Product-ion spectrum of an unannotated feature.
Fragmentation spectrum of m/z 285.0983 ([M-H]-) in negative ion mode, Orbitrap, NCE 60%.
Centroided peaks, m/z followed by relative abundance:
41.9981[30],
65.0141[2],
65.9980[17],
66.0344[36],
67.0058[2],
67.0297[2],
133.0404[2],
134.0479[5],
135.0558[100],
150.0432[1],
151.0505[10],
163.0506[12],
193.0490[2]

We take [M-H]-, so the intact neutral weighs 285.0983 + 1.0073 = 286.1056 Da.
Formula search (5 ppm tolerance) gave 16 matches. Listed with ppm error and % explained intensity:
C8H15N8O2P +0.1 ppm, 99%
C9H15ClN8O -0.6 ppm, 89%
C9H14F4N4O2 +1.0 ppm, 40%
C14H14N4O3 -3.5 ppm, 99%
Candidate C14H14N4O3 preferred (-3.5 ppm, RDBE 10); candidates such as C8H15N8O2P achieve the same coverage only with more heteroatom kinds.
What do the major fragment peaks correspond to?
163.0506 C8H7N2O2-, loss of C6H6N2O
151.0505 C7H7N2O2-, loss of C7H6N2O
135.0558 C7H7N2O-, loss of C7H6N2O2
134.0479 C7H6N2O-, loss of C7H7N2O2
41.9981 CNO-, loss of C13H13N3O2; cyanate
For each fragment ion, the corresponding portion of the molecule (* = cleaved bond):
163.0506 *C(=O)c1cc(=O)[nH]c(C2CC2)n1
151.0505 *C(=O)NOCc1cccnc1
135.0558 *c1cc(=O)[nH]c(C2CC2)n1
134.0479 *c1cc(=O)[nH]c(C2CC2)n1
Formula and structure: C14H14N4O3; O=C(NOCc1cccnc1)c1cc(=O)[nH]c(C2CC2)n1
